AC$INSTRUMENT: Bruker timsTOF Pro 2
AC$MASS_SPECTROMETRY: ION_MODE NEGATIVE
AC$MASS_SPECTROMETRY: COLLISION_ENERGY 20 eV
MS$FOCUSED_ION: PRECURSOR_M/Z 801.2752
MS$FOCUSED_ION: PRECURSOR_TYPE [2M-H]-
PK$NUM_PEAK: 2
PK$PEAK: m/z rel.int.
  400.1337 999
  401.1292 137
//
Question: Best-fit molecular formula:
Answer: C20H23N3O4S
Question: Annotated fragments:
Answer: 400.1337 C20H22N3O4S-
Question: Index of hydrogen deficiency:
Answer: 11
